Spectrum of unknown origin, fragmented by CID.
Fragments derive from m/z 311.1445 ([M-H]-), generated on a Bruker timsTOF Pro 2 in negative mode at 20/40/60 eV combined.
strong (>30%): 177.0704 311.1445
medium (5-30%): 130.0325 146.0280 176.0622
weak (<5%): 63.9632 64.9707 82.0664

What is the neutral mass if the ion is [M-H]-? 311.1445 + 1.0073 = 312.1518 Da.
Formula: C15H24N2O3S, +3.2 ppm, RDBE 5 (one of 35 candidates at 10 ppm).
Identify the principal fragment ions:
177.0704 C6H13N2O2S-, loss of C9H10O
176.0622 C6H12N2O2S-, loss of C9H11O
146.0280 C5H8NO2S-, loss of C10H15NO
130.0325 C5H8NOS-, loss of C10H15NO2
63.9632 O2S-, loss of C15H23N2O
Bond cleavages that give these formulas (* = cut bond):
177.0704 *S(=O)(=O)NC1(CN)CCCC1
176.0622 *S(=O)(=O)NC1(CN)CCCC1
146.0280 *C1(NS(*)(=O)=O)CCCC1
Our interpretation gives N-[1-(aminomethyl)cyclopentyl]-1-[2-(methoxymethyl)phenyl]methanesulfonamide (C15H24N2O3S): COCc1ccccc1CS(=O)(=O)NC1(CN)CCCC1
